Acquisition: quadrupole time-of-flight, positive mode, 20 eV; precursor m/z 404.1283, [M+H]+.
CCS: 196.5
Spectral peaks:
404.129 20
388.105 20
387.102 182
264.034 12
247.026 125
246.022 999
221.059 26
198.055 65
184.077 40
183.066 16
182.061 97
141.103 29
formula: C19H21N3O5S
smiles: CN1C(=O)c2cccc3c(S(=O)(=O)NCC4(C(N)=O)CCOCC4)ccc1c23
